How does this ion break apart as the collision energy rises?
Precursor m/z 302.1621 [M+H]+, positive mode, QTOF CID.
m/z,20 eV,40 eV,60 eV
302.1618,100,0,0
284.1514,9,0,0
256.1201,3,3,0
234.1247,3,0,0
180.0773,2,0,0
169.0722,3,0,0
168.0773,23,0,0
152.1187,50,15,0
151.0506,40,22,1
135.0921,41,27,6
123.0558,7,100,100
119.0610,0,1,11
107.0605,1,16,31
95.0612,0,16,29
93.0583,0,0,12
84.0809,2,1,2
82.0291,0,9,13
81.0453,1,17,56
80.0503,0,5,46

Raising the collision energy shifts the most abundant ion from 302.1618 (C15H20N5O2+) to 123.0558 (C6H7N2O+).
Formula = C15H19N5O2
Smiles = n1cc(C2CCCCN2C(=O)c2nc(C)c(C)[nH]c2=O)c[nH]1
Name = 5,6-dimethyl-3-[2-(1H-pyrazol-4-yl)piperidine-1-carbonyl]-1,2-dihydropyrazin-2-one
